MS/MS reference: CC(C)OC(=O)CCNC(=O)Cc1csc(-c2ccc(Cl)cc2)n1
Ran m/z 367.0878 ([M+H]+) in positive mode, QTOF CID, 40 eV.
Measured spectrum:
#m/z  rel. int.  Annotation
207.999  100  C10H7ClNS+
235.994  35  C11H7ClNOS+
253.020  9  C11H10ClN2OS+
265.020  5  C12H10ClN2OS+
254.010  5
70.995  5
